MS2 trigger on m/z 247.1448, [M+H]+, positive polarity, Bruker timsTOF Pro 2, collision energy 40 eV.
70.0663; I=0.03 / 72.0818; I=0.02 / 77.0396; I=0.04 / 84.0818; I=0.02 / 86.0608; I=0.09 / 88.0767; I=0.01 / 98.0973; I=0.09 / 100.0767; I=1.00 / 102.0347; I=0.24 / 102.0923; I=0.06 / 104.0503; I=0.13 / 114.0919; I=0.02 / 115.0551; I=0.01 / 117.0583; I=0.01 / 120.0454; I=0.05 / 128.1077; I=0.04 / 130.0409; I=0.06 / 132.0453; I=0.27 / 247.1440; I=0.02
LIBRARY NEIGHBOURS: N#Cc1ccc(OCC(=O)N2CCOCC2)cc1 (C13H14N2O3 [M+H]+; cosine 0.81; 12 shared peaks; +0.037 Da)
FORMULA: C14H18N2O2
RDBE: 7
GROUPS: tertiary amine, nitrile, benzene ring, morpholine
SMILES: O(CCCN1CCOCC1)c1ccc(C#N)cc1
NAME: 4-[3-(morpholin-4-yl)propoxy]benzonitrile
